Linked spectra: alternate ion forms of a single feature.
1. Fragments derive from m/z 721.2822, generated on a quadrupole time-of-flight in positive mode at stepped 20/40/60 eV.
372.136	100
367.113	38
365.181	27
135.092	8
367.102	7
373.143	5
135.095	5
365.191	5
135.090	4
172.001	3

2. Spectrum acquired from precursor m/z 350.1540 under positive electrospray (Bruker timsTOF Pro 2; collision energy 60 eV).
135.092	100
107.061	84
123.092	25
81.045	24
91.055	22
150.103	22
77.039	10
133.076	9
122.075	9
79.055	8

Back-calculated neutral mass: 349.1465 from 721.2822 as [2M+Na]+, 349.1467 from 350.1540 as [M+H]+.
1. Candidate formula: C17H23N3O3S
2. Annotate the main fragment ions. from the [M+H]+ precursor, 135.092 C8H11N2+; 123.092 C7H11N2+; 107.061 C6H7N2+; 91.055 C7H7+; 81.045 C4H5N2+
3. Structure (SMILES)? O=S(=O)(NCc1cnn2c1CCCC2)c1ccc(OCC)c(C)c1
